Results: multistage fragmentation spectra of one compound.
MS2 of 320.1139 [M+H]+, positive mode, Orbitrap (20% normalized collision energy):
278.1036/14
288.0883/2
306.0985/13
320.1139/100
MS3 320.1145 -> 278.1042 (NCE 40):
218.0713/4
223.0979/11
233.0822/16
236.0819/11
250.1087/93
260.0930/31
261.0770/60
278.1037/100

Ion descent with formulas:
C17H14N5O2+ -(C2H2O)-> C15H12N5O+
- Which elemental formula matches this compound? C17H13N5O2
- SMILES: COC(=O)c1cc2c([nH]c3ccccc32)c(-c2ccnc(N)n2)n1
